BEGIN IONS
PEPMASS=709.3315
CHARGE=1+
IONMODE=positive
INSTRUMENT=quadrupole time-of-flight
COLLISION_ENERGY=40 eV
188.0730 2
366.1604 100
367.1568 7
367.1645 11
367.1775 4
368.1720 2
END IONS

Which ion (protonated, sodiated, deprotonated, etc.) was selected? [2M+Na]+. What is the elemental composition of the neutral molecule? C19H22FN3O2. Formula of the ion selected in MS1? C38H44F2N6NaO4+.
